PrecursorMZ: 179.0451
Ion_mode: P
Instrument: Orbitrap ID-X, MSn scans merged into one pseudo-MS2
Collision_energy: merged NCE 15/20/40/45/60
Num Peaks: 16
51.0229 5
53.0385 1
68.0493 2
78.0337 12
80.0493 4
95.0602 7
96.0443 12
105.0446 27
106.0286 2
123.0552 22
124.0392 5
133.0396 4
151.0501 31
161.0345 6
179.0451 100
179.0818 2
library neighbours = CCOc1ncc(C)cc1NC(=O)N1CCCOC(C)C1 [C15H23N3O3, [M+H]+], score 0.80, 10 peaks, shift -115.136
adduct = [M+H]+
formula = C8H6N2O3
fragments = 151.0501 C7H7N2O2+; 123.0552 C6H7N2O+; 105.0446 C6H5N2+; 96.0443 C5H6NO+; 78.0337 C5H4N+
smiles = O=C1Cc2c(C(=O)O)ccnc2N1
